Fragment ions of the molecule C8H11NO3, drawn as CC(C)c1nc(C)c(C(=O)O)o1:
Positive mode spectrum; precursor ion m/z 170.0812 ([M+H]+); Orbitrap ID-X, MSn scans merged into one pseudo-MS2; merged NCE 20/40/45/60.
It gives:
'41.039' '2'
'42.034' '7'
'54.034' '7'
'55.018' '4'
'56.049' '7'
'66.034' '2'
'81.057' '3'
'82.065' '3'
'84.044' '5'
'110.060' '25'
'111.068' '8'
'126.091' '4'
'128.034' '9'
'154.050' '69'
'155.058' '17'
'170.081' '100'
